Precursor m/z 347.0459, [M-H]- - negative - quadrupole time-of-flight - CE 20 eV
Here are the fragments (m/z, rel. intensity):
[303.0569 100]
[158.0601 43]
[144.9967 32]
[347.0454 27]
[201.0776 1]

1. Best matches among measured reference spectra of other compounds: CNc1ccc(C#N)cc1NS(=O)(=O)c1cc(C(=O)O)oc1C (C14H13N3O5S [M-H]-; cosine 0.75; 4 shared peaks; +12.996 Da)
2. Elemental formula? C14H12N4O5S
3. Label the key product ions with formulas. 303.0569 C13H11N4O3S-, 144.9967 C5H5O3S-
4. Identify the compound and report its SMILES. O=S(=O)(Nc1ccc(-c2nnc[nH]2)cc1)c1cc(C(=O)O)oc1C
